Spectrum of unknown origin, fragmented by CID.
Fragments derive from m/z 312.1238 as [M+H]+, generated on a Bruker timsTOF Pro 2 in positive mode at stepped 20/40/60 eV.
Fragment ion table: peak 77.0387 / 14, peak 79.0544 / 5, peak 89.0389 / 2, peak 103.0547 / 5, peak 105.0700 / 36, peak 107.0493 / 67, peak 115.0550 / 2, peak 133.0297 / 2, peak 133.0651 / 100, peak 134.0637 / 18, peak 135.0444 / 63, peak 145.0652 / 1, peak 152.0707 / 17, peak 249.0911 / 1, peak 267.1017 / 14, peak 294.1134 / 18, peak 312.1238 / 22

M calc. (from [M+H]+): 312.1238 - 1.0073 = 311.1165 Da
Mass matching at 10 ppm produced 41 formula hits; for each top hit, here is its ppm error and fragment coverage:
C11H17N7O2S +0.3 ppm, 95%
C18H17NO4 +2.5 ppm, 94%
C12H18N5O3P +5.8 ppm, 90%
C15H21NO4S -8.4 ppm, 90%
Parsimony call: C18H17NO4 (+2.5 ppm, RDBE 11) beats C11H17N7O2S, which covers the fragments equally but needs more heteroatom kinds.
Identify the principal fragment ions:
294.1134 C18H16NO3+, loss of water (H2O)
135.0444 C8H7O2+, loss of C10H11NO2
133.0651 C9H9O+, loss of C9H9NO3
107.0493 C7H7O+, loss of C11H11NO3
105.0700 C8H9+, loss of C10H9NO4
Fragmentation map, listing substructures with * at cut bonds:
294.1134 *C(=O)c1ccc(CNC(=O)C2CCOc3ccccc32)cc1
135.0444 *Cc1ccc(C(=O)O)cc1
133.0651 *C1CCOc2ccccc21
107.0493 *COc1ccccc1*
These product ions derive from O=C(O)c1ccc(CNC(=O)C2CCOc3ccccc32)cc1, molecular formula C18H17NO4.
